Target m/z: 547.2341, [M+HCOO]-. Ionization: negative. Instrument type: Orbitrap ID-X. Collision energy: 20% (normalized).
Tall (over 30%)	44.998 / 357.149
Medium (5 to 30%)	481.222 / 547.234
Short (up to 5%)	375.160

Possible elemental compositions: C28H35FO7 (-1.6 ppm), C24H40ClFN4S2 (-1.6 ppm), C26H35ClN4O4 (+2.4 ppm), C21H40FO10P (+3.2 ppm); 123 CHNOPSFCl formulas within 5 ppm
Based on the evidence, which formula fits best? C28H35FO7
Best-matching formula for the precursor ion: C29H36FO9-
Annotated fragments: 481.222 C28H33O7-, 44.998 CHO2-
Likely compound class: Lipids and lipid-like molecules > Steroids and steroid derivatives > Pregnane steroids
Canonical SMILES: CC(=O)OCC(=O)C12OC3(CCCC3)OC1CC1C3CCC4=CC(=O)C=CC4(C)C3(F)C(O)CC12C
Any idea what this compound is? amcinonide
